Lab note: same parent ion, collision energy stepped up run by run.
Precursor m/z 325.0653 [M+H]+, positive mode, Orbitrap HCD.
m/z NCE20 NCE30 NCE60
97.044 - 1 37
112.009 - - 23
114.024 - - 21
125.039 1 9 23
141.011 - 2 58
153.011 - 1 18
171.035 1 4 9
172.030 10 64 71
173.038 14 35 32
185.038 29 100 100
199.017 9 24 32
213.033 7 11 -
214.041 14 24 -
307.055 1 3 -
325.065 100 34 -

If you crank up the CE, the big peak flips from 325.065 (C14H14FN2O4S+) to 185.038 (C7H9N2O2S+).
Which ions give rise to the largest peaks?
214.041 C8H10N2O3S+; 213.033 C8H9N2O3S+; 199.017 C7H7N2O3S+; 185.038 C7H9N2O2S+; 173.038 C6H9N2O2S+; 172.030 C6H8N2O2S+; 153.011 C6H5N2OS+; 141.011 C5H5N2OS+
Elemental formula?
C14H13FN2O4S
Report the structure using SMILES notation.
C(Oc1ccccc1F)C(=O)Nc1nc(C)c(C(=O)OC)s1
